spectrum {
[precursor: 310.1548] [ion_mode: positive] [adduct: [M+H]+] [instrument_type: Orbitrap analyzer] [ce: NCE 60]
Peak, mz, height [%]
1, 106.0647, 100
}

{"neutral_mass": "309.1477", "fragments": "106.0647 C7H8N+", "formula": "C18H19N3O2", "groups": "amide; benzene ring; pyridine; indole", "smiles": "c1cnccc1CCNC(=O)COc1cccc2c1ccn2C", "name": "EiM08-38373"}
